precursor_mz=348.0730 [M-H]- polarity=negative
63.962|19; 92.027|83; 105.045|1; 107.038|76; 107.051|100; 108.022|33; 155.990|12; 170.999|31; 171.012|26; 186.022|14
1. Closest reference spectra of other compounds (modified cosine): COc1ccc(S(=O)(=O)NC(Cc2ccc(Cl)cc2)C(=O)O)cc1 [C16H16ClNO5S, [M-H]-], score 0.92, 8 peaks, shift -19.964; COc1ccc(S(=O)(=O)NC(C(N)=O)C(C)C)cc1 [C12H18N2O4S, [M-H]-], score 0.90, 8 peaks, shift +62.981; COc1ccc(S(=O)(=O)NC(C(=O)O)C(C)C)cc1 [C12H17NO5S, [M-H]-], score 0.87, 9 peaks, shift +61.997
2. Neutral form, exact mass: 349.0796
3. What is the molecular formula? C14H17F2NO5S
4. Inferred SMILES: COc1ccc(S(=O)(=O)NC2(C(=O)O)CCC(F)(F)CC2)cc1
5. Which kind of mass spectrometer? Bruker timsTOF Pro 2
6. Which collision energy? 60 eV
7. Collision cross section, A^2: 174.4
